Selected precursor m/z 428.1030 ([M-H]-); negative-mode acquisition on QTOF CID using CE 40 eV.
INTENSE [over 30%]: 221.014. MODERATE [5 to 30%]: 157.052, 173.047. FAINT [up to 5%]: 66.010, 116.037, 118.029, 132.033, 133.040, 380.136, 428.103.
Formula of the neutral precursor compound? C19H19N5O5S. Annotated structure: O=S1(=O)Nc2nc(C(=O)NCCc3ccc(OC)c(OC)c3)nn2-c2ccccc21.
